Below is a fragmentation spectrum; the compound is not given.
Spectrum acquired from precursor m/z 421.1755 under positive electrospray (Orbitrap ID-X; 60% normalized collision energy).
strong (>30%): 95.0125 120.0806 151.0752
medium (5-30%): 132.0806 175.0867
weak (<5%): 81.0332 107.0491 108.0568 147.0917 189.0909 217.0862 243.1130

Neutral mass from [M+H]+: 421.1755 - 1.0073 = 420.1682 Da.
Accurate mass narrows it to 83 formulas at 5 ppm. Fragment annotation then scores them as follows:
C24H24N2O5 -0.7 ppm, 100%
C15H26FN6O5P -1.0 ppm, 100%
C19H25ClN6O3 +1.3 ppm, 100%
C18H25N6O4P +1.7 ppm, 100%
C17H24N8O3S -2.3 ppm, 100%
Fragment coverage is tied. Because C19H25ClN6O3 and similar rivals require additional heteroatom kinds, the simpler C24H24N2O5 is chosen (-0.7 ppm; RDBE 14).
Fragment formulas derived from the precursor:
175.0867 C10H11N2O+, loss of C14H14O4
151.0752 C9H11O2+, loss of C15H14N2O3
132.0806 C9H10N+, loss of C15H15NO5
120.0806 C8H10N+, loss of C16H15NO5
95.0125 C5H3O2+, loss of C19H22N2O3
Each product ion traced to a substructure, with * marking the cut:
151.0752 *Cc1ccc(OC)c(OC)c1
132.0806 *c1ccc2c(c1)CN(*)CC2
95.0125 *C(=O)c1ccco1
Annotation: COc1ccc(CC(=O)Nc2ccc3c(c2)CN(C(=O)c2ccco2)CC3)cc1OC, C24H24N2O5
